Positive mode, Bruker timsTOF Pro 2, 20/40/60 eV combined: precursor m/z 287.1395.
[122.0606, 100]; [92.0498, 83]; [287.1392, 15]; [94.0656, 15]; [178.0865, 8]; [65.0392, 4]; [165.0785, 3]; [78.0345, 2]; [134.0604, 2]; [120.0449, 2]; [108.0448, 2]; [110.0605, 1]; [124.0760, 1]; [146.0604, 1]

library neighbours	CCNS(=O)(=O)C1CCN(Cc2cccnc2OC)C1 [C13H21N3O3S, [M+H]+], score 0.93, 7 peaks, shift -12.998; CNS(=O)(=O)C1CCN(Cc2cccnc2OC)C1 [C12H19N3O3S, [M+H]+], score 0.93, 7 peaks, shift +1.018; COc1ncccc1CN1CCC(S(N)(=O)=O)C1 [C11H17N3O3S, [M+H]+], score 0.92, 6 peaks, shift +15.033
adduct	[M+H]+
neutral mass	286.1317
formula	C16H18N2O3
rdbe	9
smiles	COc1ncccc1CN1CC(CO)Oc2ccccc21
